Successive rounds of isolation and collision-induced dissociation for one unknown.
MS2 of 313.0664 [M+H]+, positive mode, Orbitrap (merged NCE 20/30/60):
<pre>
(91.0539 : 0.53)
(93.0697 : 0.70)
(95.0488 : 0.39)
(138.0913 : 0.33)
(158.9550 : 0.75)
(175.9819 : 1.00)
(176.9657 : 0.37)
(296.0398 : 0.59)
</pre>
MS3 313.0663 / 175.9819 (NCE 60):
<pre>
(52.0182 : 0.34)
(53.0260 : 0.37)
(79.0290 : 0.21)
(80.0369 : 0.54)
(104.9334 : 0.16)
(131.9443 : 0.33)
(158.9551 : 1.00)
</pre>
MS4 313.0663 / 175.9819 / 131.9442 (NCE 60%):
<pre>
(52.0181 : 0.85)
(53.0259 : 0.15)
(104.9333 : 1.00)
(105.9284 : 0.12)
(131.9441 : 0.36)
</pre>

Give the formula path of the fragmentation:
C12H18BrN4O+, minus C8H11NO gives C4H7BrN3+, minus CH4N2 gives C3H3BrN+
1. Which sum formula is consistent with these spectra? C12H17BrN4O
2. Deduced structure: NC1CC2CC(C(=O)NCc3[nH]ncc3Br)CC12
